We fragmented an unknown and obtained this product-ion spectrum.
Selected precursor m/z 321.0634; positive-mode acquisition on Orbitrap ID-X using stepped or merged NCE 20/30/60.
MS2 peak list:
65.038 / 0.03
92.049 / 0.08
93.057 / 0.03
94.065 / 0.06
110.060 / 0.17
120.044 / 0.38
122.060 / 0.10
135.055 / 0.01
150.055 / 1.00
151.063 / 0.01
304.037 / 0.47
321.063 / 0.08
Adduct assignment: [M+H]+. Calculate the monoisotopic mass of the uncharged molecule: 320.0564. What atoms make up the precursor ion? C15H14ClN2O4+. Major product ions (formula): 304.037 C15H11ClNO4+; 150.055 C8H8NO2+; 120.044 C7H6NO+. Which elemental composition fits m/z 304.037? C15H11ClNO4+. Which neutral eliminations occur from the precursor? H3N (ammonia) to 304.037. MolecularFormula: C15H13ClN2O4. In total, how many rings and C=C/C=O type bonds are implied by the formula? 10. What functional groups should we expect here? ester; amide; methoxy; benzene ring; pyridine; aryl chloride. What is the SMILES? COC(=O)c1cccnc1COc1ccc(Cl)cc1C(N)=O.
